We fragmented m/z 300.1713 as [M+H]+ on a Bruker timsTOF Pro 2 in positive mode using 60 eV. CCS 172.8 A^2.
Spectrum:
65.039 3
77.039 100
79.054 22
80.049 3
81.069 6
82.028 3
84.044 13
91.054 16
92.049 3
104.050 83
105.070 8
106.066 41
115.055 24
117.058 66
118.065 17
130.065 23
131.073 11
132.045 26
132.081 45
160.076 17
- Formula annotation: C17H21N3O2
- What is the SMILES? C=CCN(CC=C)C(=O)NC1CCN(c2ccccc2)C1=O
